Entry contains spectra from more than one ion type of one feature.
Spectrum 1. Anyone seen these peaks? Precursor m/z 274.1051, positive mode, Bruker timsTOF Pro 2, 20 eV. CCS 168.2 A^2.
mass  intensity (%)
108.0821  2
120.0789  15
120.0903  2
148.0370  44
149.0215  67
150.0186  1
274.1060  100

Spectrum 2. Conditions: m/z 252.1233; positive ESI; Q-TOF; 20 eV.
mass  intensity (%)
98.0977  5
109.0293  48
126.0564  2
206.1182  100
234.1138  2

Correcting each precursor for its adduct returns 251.1159 from 274.1051 as [M+Na]+; 251.1160 from 252.1233 as [M+H]+.
Formula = C13H17NO4
Fragments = from the [M+H]+ precursor, 206.1182 C12H16NO2+; 109.0293 C6H5O2+; 98.0977 C6H12N+
Smiles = Cc1ccc(C(=O)NC2(C(=O)O)CCCCC2)o1
